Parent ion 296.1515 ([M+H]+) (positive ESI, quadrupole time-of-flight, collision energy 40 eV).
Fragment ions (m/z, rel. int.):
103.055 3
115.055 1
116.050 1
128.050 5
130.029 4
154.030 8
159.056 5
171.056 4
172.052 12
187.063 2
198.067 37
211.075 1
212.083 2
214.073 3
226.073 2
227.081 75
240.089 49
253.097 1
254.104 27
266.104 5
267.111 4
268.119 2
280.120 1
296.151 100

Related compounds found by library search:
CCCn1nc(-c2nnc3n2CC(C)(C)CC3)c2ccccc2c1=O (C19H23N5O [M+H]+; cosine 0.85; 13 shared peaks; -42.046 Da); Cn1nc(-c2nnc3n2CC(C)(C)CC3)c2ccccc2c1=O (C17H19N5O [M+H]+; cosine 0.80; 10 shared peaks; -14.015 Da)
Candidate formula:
C16H17N5O
Fragment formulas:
254.104 C13H12N5O+, 240.089 C12H10N5O+, 227.081 C11H9N5O+
Write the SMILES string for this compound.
CC1(C)CCc2nnc(-c3n[nH]c(=O)c4ccccc34)n2C1
